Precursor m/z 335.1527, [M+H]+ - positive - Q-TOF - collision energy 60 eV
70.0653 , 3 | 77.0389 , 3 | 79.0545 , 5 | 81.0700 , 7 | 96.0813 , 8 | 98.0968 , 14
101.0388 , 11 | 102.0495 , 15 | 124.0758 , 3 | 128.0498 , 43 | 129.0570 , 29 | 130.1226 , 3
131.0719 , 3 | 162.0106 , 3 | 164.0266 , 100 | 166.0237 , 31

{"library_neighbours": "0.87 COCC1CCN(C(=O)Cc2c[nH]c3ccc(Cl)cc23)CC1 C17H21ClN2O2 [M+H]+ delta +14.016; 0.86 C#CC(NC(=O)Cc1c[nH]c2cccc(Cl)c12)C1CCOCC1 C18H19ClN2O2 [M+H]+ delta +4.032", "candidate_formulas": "C18H23ClN2O2 (+1.8 ppm), C9H19FN10OS (+1.9 ppm), C16H22ClF3N2 (+9.2 ppm); 55 CHNOPSFCl formulas within 10 ppm", "formula": "C18H23ClN2O2", "fragments": "164.0266 C9H7ClN+; 129.0570 C9H7N+; 128.0498 C9H6N+; 101.0388 C8H5+; 98.0968 C6H12N+; 96.0813 C6H10N+; 81.0700 C6H9+; 79.0545 C6H7+", "rdbe": "8", "smiles": "COCC1CCCN(C(=O)CCn2ccc3cc(Cl)ccc32)C1", "name": "3-(5-chloro-1H-indol-1-yl)-1-[3-(methoxymethyl)piperidin-1-yl]propan-1-one"}
